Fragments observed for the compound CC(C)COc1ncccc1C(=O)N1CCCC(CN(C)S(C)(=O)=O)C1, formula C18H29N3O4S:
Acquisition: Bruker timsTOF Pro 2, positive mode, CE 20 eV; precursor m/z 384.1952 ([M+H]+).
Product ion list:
328.133 ... 100 [C14H22N3O4S+]; 207.117 ... 32; 384.196 ... 26 [C18H30N3O4S+]; 178.087 ... 12 [C10H12NO2+]; 330.131 ... 8; 122.024 ... 6 [C6H4NO2+]; 209.114 ... 2
